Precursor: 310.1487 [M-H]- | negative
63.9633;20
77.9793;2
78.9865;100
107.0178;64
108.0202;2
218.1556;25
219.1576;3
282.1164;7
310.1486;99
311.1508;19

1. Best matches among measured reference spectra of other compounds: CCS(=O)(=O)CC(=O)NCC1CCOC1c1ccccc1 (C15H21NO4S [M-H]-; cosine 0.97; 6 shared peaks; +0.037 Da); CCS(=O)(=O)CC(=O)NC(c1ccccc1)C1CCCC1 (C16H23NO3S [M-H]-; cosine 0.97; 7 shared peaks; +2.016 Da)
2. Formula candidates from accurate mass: C14H19F2N5O (+0.7 ppm), C16H25NO3S (+1.5 ppm), C13H23F2NO5 (+5.0 ppm), C14H22FN5S (-6.5 ppm); 24 CHNOPSFCl formulas within 10 ppm
3. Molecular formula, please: C16H25NO3S
4. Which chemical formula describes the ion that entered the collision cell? C16H24NO3S-
5. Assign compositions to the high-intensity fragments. 218.1556 C14H20NO-, 107.0178 C3H7O2S-, 78.9865 CH3O2S-
6. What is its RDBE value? 5
7. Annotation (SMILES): CCS(=O)(=O)CC(=O)NCCCc1ccc(C(C)C)cc1
8. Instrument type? Bruker timsTOF Pro 2
9. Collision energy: 20/40/60 eV combined
10. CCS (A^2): 186.3
